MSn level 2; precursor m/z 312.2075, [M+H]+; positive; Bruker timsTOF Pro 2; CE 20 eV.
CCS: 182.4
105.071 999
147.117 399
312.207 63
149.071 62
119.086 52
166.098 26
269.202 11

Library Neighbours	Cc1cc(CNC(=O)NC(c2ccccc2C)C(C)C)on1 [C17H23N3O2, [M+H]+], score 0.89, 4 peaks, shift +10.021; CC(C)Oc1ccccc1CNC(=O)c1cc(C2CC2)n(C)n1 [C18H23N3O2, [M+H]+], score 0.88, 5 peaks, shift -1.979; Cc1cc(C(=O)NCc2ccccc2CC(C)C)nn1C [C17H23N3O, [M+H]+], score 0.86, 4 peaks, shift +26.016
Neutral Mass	311.1998
Formula	C19H25N3O
Smiles	c1c(C(=O)NCc2ccccc2CC(C)C)nn(C)c1C1CC1
Name	5-cyclopropyl-1-methyl-N-{[2-(2-methylpropyl)phenyl]methyl}-1H-pyrazole-3-carboxamide
